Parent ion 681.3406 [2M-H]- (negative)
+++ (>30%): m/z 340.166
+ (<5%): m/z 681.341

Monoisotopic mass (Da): 341.1739. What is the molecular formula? C19H23N3O3. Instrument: Bruker timsTOF Pro 2. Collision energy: 20 eV. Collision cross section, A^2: 251.6.
